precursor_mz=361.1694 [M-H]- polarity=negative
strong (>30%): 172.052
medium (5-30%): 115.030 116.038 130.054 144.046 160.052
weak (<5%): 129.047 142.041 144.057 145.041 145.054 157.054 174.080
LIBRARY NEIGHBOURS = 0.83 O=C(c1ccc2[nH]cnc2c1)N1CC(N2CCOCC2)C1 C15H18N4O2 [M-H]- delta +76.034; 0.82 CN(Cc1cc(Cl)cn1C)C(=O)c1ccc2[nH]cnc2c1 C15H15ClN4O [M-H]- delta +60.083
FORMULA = C21H22N4O2
SMILES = CCCOc1ccc2[nH]cc(CCNC(=O)c3cncc4[nH]ccc34)c2c1
INSTRUMENT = Bruker timsTOF Pro 2
COLLISION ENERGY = 60 eV
CCS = 188.5
